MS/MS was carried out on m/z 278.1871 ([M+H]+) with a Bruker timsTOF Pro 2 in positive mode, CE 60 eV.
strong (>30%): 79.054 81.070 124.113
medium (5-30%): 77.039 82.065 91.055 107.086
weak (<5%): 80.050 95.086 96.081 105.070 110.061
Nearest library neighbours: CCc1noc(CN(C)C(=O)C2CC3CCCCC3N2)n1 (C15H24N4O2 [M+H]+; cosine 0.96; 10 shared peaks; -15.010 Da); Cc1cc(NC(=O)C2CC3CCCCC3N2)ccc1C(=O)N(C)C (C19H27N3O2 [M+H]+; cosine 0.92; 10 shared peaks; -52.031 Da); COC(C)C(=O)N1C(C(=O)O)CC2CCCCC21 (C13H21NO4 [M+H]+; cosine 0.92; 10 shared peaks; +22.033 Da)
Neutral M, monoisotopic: 277.1790
Possible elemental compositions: C15H23N3O2 (+2.9 ppm), C13H28NO3P (-3.1 ppm), C14H28ClNO2 (-3.7 ppm), C8H20FN9O (+8.4 ppm), C12H27N3O2S (-9.3 ppm); 8 CHNOPSFCl formulas within 10 ppm
Formula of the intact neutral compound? C15H23N3O2
Product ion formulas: 124.113 C8H14N+, 91.055 C7H7+, 82.065 C5H8N+, 81.070 C6H9+, 79.054 C6H7+
Equivalents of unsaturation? 6
Annotation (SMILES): C1CCC2NC(C(=O)NCc3cc(CC)no3)CC2C1
